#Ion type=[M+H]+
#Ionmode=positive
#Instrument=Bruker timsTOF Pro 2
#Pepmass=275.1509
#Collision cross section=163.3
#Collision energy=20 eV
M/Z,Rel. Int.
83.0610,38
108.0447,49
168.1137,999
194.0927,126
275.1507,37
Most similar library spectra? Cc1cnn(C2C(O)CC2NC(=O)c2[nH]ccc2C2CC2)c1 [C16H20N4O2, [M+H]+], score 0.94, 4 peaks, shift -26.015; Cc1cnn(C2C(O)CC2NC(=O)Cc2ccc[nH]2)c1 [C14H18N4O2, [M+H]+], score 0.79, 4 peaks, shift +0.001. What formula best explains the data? C14H18N4O2. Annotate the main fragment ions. 194.0927 C9H12N3O2+; 168.1137 C8H14N3O+; 108.0447 C6H6NO+; 83.0610 C4H7N2+. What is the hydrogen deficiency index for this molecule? 8. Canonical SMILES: Cc1cnn(C2C(O)CC2NC(=O)c2[nH]ccc2C)c1.
